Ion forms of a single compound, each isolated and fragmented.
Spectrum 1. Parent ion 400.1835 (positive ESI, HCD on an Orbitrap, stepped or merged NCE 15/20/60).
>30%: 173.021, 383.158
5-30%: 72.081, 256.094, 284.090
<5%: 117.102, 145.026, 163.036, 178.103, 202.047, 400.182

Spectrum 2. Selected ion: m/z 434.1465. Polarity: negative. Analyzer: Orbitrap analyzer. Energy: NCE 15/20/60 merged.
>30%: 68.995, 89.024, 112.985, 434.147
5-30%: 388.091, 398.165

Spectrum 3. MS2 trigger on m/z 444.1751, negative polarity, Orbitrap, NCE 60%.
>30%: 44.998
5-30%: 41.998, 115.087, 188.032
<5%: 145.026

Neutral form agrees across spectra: 399.1762 from 400.1835 as [M+H]+, 399.1771 from 434.1465 as [M+Cl]-, 399.1769 from 444.1751 as [M+HCOO]-.
Formula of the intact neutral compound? C19H24F3N3O3. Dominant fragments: from the [M+Cl]- precursor, 68.995 CF3-. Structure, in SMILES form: c1cc(C(=O)N2CCC(C(=O)N(CC(N)=O)C(C)C)CC2)ccc1C(F)(F)F.
